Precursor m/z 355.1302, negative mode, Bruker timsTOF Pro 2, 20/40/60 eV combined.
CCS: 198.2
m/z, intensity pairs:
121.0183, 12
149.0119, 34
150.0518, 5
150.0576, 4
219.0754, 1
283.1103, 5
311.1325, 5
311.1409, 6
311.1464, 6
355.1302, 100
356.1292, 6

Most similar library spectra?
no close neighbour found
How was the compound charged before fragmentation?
[M-H]-
Possible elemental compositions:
C19H20N2O5 (+0.7 ppm), C22H25ClS (+2.6 ppm), C15H21F5N2S (+8.2 ppm); 84 CHNOPSFCl formulas within 10 ppm
Top-ranked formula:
C19H20N2O5
Composition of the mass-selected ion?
C19H19N2O5-
Top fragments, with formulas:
311.1409 C18H19N2O3-, 283.1103 C16H15N2O3-, 150.0576 C8H8NO2-, 149.0119 C7H3NO3-, 121.0183 C6H3NO2-
Compound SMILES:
OC(=O)c1cccc(CN(C)CC(=O)Nc2ccc3c(c2)OCCO3)c1
